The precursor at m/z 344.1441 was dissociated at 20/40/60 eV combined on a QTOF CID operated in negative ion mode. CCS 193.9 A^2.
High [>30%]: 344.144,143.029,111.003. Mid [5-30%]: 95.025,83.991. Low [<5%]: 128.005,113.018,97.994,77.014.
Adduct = [M-H]-
Formula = C18H23N3O2S
Name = 3-[4-(methoxymethyl)-1,3-thiazol-2-yl]-1-({6,7,8,9-tetrahydro-5H-benzo[7]annulen-7-yl}methyl)urea
Smiles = COCc1csc(NC(=O)NCC2CCc3ccccc3CC2)n1
